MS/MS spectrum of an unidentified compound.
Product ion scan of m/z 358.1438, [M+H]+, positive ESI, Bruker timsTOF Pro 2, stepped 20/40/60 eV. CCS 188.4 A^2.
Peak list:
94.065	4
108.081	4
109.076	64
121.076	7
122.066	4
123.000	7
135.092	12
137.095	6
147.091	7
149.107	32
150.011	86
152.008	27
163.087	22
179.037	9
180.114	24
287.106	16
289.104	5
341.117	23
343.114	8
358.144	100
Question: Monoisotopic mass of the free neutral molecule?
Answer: 357.1356
Question: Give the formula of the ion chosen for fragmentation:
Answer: C18H21ClN5O+
Question: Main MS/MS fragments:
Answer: 341.117 C18H18ClN4O+, 180.114 C9H14N3O+, 150.011 C8H5ClN+, 149.107 C9H13N2+, 109.076 C6H9N2+
Question: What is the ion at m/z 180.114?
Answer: C9H14N3O+
Question: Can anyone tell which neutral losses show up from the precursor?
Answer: H3N (ammonia) to 341.117
Question: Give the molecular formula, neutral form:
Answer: C18H20ClN5O
Question: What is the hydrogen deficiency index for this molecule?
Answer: 11
Question: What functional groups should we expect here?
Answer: amide, tertiary amine, nitrile, benzene ring, pyrrolidine, pyrazole, aryl chloride
Question: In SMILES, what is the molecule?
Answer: C(N)(=O)C1CN(Cc2ccc(Cl)cc2C#N)CC1c1cnn(C)c1C
Question: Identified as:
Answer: (3R,4S)-1-[(4-chloro-2-cyanophenyl)methyl]-4-(1,5-dimethyl-1H-pyrazol-4-yl)pyrrolidine-3-carboxamide
